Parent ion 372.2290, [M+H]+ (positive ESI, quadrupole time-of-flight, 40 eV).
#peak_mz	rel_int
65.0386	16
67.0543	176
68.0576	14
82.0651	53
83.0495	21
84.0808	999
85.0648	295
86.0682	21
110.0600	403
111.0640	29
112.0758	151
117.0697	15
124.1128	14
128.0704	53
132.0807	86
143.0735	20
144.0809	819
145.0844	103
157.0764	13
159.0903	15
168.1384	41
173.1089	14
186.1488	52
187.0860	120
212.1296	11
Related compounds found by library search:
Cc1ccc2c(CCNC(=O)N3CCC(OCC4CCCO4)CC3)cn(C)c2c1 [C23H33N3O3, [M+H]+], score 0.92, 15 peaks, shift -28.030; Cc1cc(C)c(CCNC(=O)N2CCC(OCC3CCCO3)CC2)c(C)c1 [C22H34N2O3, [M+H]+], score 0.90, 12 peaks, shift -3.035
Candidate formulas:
C19H34NO4P (-2.2 ppm), C21H29N3O3 (+2.2 ppm), C16H27F2N7O (-7.5 ppm); 43 CHNOPSFCl formulas within 10 ppm
What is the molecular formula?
C21H29N3O3
What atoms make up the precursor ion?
C21H30N3O3+
Annotated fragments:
144.0809 C10H10N+, 110.0600 C6H8NO+, 85.0648 C5H9O+, 84.0808 C5H10N+, 67.0543 C5H7+
Compound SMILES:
O=C(NCCc1c[nH]c2ccccc12)N1CCC(OCC2CCCO2)CC1
